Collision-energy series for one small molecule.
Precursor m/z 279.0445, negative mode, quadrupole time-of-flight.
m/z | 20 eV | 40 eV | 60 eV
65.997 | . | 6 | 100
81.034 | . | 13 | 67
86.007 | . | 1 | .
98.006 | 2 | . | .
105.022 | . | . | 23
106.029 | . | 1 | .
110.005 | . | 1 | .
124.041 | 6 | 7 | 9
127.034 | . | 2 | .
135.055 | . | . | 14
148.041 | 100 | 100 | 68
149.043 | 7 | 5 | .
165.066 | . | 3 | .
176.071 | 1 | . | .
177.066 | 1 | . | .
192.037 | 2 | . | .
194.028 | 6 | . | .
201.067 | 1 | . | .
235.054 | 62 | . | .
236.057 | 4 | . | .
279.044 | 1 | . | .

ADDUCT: [M-H]-
FRAGMENTS: 235.054 C11H11N2O2S-, 81.034 C5H5O-
FORMULA: C12H12N2O4S
SMILES: O=C(NCCc1nc(C(=O)O)cs1)c1ccc(C)o1
